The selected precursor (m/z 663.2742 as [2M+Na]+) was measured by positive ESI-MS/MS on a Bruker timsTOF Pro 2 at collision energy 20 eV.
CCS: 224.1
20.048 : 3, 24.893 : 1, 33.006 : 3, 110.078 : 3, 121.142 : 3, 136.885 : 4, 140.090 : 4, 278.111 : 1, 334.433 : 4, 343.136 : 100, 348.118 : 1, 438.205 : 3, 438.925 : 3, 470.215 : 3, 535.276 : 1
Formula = C14H20N6OS
Smiles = n1cnn2c(N3CCN(C(=O)C(CC)SC)CC3)cncc12
